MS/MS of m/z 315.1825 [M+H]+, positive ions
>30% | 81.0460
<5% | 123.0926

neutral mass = 314.1743
formula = C17H22N4O2
fragments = 123.0926 C7H11N2+; 81.0460 C4H5N2+
smiles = COCCc1ccc2oc(NCc3cnn(C(C)C)c3)nc2c1
instrument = Bruker timsTOF Pro 2
collision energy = 60 eV
ccs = 180.1
